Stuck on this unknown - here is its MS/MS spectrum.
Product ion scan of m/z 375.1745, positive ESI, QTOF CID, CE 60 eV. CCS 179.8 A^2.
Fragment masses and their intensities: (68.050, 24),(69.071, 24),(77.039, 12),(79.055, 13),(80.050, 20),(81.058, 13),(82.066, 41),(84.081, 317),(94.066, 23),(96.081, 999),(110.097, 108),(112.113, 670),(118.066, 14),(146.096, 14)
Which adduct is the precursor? [M+H]+. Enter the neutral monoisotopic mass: 374.1664. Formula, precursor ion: C20H27N2O3S+. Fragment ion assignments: 112.113 C7H14N+; 96.081 C6H10N+; 84.081 C5H10N+. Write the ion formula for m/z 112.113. C7H14N+. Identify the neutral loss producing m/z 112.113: C13H13NO3S. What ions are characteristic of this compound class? 84.081 = tetrahydropyridinium (piperidine type). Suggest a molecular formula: C20H26N2O3S. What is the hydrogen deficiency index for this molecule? 9. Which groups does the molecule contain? methoxy, tertiary amine, aniline nitrogen, sulfonamide, benzene ring, piperidine. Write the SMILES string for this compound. C1CC(N(c2ccccc2)S(=O)(=O)c2ccccc2OC)CCN1CC. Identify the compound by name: N-(1-ethylpiperidin-4-yl)-2-methoxy-N-phenylbenzene-1-sulfonamide.
